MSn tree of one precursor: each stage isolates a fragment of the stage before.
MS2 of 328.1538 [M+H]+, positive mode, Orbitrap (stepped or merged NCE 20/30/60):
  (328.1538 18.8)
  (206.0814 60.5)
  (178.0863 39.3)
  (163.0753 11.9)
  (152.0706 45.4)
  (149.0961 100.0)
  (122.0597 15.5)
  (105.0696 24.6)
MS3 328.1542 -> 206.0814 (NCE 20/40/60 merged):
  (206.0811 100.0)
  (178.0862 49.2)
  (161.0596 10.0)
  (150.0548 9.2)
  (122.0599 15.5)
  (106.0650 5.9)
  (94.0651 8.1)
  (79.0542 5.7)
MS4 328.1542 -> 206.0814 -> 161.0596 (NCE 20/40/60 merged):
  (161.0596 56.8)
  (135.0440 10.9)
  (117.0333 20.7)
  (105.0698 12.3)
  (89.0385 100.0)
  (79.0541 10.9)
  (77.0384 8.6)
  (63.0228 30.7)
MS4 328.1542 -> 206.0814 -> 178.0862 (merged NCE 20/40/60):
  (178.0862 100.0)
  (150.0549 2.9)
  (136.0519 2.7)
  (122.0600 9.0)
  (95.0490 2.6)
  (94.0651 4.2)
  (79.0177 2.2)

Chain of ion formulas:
C19H22NO4+ -(C8H10O)-> C11H12NO3+ -(CH3NO)-> C10H9O2+
C19H22NO4+ -(C8H10O)-> C11H12NO3+ -(CO)-> C10H12NO2+
{"formula": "C19H21NO4", "smiles": "Cc1cc(C)cc(OC(C)C(=O)Nc2ccc3c(c2)OCCO3)c1"}
